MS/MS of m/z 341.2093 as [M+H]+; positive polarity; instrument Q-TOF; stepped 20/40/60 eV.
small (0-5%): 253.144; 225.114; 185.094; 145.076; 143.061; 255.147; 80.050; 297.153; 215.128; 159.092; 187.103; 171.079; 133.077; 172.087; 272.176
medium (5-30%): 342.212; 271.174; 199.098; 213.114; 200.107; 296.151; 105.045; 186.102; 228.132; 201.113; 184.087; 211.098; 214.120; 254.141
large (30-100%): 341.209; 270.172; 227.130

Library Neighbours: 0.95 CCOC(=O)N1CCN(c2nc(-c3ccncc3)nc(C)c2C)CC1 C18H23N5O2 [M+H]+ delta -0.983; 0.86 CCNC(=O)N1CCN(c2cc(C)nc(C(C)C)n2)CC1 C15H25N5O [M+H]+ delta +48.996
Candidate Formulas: C16H33ClO5 (+1.1 ppm), C18H24N6O (+2.5 ppm), C22H28O3 (-5.4 ppm), C17H31F3OS (-8.1 ppm); 33 CHNOPSFCl formulas within 10 ppm
Formula: C18H24N6O
Fragments: 296.151 C16H18N5O+; 270.172 C15H20N5+; 227.130 C13H15N4+; 213.114 C12H13N4+; 199.098 C11H11N4+
Neutral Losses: C2H7N (dimethylamine or ethylamine) to 296.151
Rdbe: 10
Smiles: Cc1c(C)nc(-c2ccncc2)nc1N1CCN(C(=O)NCC)CC1
